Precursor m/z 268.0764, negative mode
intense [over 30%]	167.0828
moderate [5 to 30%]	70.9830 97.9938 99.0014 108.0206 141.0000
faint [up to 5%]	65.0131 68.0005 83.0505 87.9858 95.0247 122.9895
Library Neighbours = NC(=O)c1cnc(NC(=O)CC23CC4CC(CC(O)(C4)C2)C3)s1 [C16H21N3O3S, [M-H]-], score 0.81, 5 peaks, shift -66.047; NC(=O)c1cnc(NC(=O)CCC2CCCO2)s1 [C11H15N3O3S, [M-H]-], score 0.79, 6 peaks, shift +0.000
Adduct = [M-H]-
Neutral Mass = 269.0834
Formula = C11H15N3O3S
Fragments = 99.0014 C3H3N2S-
Groups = amide; thiazole
Smiles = CC1CC(C(=O)Nc2ncc(C(N)=O)s2)CCO1
Instrument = Bruker timsTOF Pro 2
Collision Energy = 60 eV
Ccs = 162.8
